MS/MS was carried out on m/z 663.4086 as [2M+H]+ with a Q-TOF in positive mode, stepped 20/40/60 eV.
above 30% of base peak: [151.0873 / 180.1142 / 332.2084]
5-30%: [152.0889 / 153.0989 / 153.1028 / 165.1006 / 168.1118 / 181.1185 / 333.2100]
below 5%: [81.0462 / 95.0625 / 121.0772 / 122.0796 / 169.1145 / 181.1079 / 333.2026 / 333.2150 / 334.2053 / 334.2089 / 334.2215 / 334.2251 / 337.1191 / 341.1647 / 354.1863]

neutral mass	331.2008
formula	C17H25N5O2
smiles	CCn1nc(C)c(C(=O)NCC2CCCOC2c2cn[nH]c2)c1C
